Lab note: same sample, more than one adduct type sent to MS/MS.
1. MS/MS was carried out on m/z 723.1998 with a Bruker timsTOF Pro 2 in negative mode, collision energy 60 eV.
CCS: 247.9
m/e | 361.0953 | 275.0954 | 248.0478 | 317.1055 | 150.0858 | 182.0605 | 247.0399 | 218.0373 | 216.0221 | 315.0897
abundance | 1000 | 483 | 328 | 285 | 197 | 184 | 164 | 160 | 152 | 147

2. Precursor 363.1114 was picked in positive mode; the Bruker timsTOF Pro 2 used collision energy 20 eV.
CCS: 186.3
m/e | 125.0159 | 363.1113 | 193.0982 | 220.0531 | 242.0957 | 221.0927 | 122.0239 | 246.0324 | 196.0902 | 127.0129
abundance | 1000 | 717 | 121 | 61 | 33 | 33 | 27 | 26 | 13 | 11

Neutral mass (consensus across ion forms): 362.1035 from 723.1998 as [2M-H]-; 362.1041 from 363.1114 as [M+H]+
1. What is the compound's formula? C18H19ClN2O4
2. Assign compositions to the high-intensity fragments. from the [2M-H]- precursor, 361.0953 C18H18ClN2O4-; 317.1055 C17H18ClN2O2-; 275.0954 C15H16ClN2O-; 248.0478 C13H11ClNO2-; 182.0605 C12H8NO-
3. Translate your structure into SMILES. CC(C)C(NC(=O)c1ccc(=O)n(Cc2ccccc2Cl)c1)C(=O)O
